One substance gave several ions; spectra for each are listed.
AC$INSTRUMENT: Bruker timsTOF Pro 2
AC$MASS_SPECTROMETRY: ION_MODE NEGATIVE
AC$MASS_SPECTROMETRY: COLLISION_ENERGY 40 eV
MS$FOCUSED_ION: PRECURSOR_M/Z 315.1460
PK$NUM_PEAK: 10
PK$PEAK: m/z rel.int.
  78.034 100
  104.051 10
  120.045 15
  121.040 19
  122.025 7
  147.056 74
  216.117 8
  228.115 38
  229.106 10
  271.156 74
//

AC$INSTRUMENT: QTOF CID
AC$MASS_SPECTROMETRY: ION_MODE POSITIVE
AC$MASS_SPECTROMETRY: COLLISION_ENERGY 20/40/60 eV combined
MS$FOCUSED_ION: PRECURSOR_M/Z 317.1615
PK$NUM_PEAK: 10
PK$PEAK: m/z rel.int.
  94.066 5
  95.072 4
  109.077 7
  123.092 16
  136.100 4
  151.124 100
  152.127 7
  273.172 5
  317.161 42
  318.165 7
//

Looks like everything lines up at 316.1533 from 315.1460 as [M-H]-, 316.1542 from 317.1615 as [M+H]+ neutral.
{"formula": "C16H20N4O3", "fragments": "from the [M-H]- precursor, 271.156 C15H19N4O-; 147.056 C8H7N2O-; 121.040 C6H5N2O-; 104.051 C7H6N-; 78.034 C5H4N-", "smiles": "Cc1nn(C)c(C)c1CC(C)NC(=O)c1cccc(C(=O)O)n1"}
